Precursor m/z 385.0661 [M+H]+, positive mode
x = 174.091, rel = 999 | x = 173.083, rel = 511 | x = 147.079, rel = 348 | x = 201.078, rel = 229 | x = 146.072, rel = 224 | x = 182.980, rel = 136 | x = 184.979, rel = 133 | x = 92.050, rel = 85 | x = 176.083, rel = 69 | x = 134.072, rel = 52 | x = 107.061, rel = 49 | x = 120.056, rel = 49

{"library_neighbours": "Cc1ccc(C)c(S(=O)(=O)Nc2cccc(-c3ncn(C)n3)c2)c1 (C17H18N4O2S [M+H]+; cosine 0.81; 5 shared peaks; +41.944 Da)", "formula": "C18H17BrN4O", "fragments": "201.078 C10H9N4O+; 173.083 C9H9N4+; 146.072 C8H8N3+", "smiles": "C(=O)(Cc1cc(Br)ccc1C)Nc1cccc(-n2cnnc2C)c1", "name": "2-(5-bromo-2-methylphenyl)-N-[3-(3-methyl-4H-1,2,4-triazol-4-yl)phenyl]acetamide", "instrument": "Bruker timsTOF Pro 2", "collision_energy": "60 eV", "ccs": "192.5"}
